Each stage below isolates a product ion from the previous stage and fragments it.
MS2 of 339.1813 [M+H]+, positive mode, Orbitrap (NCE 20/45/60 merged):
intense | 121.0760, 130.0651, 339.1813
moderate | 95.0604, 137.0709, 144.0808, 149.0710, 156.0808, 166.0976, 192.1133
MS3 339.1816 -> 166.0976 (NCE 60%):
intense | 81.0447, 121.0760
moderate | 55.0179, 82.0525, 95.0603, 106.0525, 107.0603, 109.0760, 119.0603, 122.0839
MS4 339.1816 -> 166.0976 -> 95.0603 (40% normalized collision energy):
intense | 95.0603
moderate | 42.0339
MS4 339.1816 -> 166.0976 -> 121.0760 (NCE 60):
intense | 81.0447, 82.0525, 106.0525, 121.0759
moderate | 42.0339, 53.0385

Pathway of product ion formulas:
C19H23N4O2+ -(C11H11NO)-> C8H12N3O+ -(C3H5NO)-> C5H7N2+
C19H23N4O2+ -(C11H11NO)-> C8H12N3O+ -(CH3NO)-> C7H9N2+
- What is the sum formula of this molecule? C19H22N4O2
- Connectivity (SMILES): O=C(NC(CO)Cc1c[nH]c2ccccc12)C1CCc2nccn2C1
